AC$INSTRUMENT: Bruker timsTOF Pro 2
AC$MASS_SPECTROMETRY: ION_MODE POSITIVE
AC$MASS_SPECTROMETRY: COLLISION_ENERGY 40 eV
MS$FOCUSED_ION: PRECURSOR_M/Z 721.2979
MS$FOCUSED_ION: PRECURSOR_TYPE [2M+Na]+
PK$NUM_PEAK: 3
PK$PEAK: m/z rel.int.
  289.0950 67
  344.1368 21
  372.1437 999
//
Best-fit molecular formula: C19H19N5O2. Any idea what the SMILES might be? Cc1ccccc1OCC(=O)Nc1ccccc1-c1nnnn1C1CC1.
